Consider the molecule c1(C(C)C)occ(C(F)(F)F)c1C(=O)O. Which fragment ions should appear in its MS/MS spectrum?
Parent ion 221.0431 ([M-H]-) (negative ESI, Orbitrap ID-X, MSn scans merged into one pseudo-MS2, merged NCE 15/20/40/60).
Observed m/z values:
m/z	интенсивность [%]
73.008	3
74.016	2
89.039	8
109.046	31
129.052	100
177.053	67
221.043	2
